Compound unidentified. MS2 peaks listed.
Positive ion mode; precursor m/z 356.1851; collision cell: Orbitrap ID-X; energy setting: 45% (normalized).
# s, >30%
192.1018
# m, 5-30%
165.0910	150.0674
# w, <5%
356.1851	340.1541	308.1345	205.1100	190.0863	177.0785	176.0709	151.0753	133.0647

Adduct [M+H]+ -> M = 356.1851 - 1.0073 = 355.1778 Da
Filtering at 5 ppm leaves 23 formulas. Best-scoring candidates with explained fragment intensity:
C16H26ClN5O2 +0.9 ppm, 99%
C21H25NO4 -1.5 ppm, 99%
C14H25N7O2S -3.4 ppm, 99%
Rather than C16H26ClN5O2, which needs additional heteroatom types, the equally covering C21H25NO4 is selected (-1.5 ppm, RDBE 10).
Interpreting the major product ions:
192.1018 C11H14NO2+, loss of C10H12O2
165.0910 C10H13O2+, loss of C11H13NO2
150.0674 C9H10O2+, loss of C12H16NO2
Which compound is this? D-Tetrahydropalmatine, C21H25NO4, SMILES COc1cc2c(cc1OC)C1Cc3ccc(OC)c(OC)c3CN1CC2.
